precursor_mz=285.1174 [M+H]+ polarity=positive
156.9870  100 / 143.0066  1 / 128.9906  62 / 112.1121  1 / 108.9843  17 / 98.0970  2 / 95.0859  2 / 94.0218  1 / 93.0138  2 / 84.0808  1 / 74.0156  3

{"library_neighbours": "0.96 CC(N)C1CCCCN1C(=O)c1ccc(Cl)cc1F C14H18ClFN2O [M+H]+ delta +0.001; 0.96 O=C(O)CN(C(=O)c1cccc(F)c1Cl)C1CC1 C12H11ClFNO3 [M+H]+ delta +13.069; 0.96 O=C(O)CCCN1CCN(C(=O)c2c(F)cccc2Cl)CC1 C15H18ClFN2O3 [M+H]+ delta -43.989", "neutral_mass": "284.1092", "candidate_formulas": "C12H17FN4OS (-2.1 ppm), C14H18ClFN2O (+3.4 ppm), C11H24O4S2 (-5.2 ppm), C11H16N4O5 (-6.8 ppm), C17H14F2N2 (-8.4 ppm); 29 CHNOPSFCl formulas within 10 ppm", "formula": "C14H18ClFN2O", "precursor_ion": "C14H19ClFN2O+", "fragments": "156.9870 C7H3ClFO+; 128.9906 C6H3ClF+; 108.9843 C6H2Cl+", "rdbe": "6", "smiles": "CC1CCCN(C(=O)c2ccc(Cl)cc2F)C1CN", "instrument": "Bruker timsTOF Pro 2", "collision_energy": "60 eV", "ccs": "166.1"}
